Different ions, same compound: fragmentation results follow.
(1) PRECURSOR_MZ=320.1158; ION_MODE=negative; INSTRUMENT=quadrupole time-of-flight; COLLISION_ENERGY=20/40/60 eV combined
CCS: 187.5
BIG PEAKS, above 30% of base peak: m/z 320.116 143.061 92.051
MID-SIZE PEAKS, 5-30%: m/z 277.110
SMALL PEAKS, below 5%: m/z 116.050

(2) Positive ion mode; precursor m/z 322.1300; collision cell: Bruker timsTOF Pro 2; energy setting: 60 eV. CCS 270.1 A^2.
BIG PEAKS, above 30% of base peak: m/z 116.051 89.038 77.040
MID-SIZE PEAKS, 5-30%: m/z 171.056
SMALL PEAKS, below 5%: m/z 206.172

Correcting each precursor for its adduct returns 321.1231 from 320.1158 as [M-H]-, 321.1227 from 322.1300 as [M+H]+.
- Anyone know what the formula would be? C17H15N5O2
- Which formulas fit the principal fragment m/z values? from the [M-H]- precursor, 277.110 C16H13N4O-; 143.061 C9H7N2-; 92.051 C6H6N-
- Any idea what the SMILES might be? NC(=O)Nc1ccc(NC(=O)c2ccn(-c3ccccc3)n2)cc1
